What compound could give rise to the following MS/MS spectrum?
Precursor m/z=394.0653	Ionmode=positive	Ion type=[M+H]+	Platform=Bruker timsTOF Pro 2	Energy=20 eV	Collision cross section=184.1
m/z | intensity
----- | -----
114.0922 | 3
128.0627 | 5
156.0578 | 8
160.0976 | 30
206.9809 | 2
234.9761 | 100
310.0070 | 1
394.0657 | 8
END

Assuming [M+H]+, subtracting the adduct gives 394.0653 - 1.0073 = 393.0580 Da for the neutral.
The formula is C18H20BrNO4 (+1.2 ppm, RDBE 9).
Explained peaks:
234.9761 C11H8BrO+, loss of C7H13NO3
160.0976 C7H14NO3+, loss of C11H7BrO
156.0578 C11H8O+, loss of C7H13BrNO3
128.0627 C10H8+, loss of C8H13BrNO4
114.0922 C6H12NO+, loss of C12H9BrO3
So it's O=C(O)CN(C(=O)C1C2Cc3c(Br)cccc3C21)C1CCOCC1, which fits C18H20BrNO4.
